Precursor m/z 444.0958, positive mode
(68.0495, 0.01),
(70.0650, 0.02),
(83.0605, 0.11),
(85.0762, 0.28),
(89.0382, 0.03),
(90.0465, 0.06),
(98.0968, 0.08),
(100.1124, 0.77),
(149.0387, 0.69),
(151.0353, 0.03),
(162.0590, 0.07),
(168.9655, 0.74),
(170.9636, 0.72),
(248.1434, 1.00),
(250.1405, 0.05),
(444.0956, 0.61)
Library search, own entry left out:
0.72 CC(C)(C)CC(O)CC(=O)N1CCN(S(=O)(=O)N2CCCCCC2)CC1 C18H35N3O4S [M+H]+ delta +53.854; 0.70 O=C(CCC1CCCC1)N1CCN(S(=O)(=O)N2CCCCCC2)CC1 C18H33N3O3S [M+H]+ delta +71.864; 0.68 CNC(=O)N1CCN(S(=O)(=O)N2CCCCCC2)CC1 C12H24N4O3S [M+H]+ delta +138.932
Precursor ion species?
[M+H]+
Q: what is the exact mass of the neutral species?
443.0878
Elemental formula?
C18H26BrN3O3S
Q: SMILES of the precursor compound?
O=C(Cc1ccc(Br)cc1)N1CCN(S(=O)(=O)N2CCCCCC2)CC1
Which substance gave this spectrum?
1-[4-(azepane-1-sulfonyl)piperazin-1-yl]-2-(4-bromophenyl)ethan-1-one
MS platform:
Bruker timsTOF Pro 2
Which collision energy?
20/40/60 eV combined
Collision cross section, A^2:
196.7
